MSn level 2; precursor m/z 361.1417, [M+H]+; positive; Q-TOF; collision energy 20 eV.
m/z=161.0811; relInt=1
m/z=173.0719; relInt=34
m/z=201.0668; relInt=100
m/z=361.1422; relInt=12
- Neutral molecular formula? C19H16N6O2
- What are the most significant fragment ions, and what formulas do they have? 201.0668 C11H9N2O2+; 173.0719 C10H9N2O+
- Unsaturation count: 15
- Candidate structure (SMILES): Cc1cccc2c(=O)n(CC(=O)Nc3ccc(-n4cncn4)cc3)cnc12
